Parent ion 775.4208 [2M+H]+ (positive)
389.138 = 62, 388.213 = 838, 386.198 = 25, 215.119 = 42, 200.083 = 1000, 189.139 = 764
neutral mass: 387.2059
formula: C23H25N5O
smiles: Cc1c(NC(=O)N2CCCN3c4ccccc4CC3C2)cnn1-c1ccccc1
name: N-(5-methyl-1-phenyl-1H-pyrazol-4-yl)-1H,2H,3H,4H,5H,11H,11aH-[1,4]diazepino[1,2-a]indole-2-carboxamide
instrument: Bruker timsTOF Pro 2
collision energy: 20/40/60 eV combined
ccs: 276.2
